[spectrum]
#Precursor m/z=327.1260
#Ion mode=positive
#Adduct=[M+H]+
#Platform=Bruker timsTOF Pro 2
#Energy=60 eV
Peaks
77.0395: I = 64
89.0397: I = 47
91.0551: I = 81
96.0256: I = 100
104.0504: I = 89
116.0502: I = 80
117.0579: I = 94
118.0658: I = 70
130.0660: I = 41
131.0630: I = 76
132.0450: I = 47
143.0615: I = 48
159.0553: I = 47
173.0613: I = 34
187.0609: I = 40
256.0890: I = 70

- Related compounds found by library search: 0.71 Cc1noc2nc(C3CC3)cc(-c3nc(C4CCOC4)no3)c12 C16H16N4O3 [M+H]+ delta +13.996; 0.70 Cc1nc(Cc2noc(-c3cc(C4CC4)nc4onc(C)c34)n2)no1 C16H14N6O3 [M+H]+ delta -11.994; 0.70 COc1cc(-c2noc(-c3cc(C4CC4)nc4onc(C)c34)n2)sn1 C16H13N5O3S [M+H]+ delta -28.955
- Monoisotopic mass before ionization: 326.1179
- Which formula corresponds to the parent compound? C17H15FN4O2
- Determine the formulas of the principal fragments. 159.0553 C9H7N2O+, 96.0256 C5H3FN+
- Elucidated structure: Cc1noc2nc(C3CC3)cc(C(=O)N(C)c3ncccc3F)c12
- Annotated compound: 6-cyclopropyl-N-(3-fluoropyridin-2-yl)-N,3-dimethyl-[1,2]oxazolo[5,4-b]pyridine-4-carboxamide
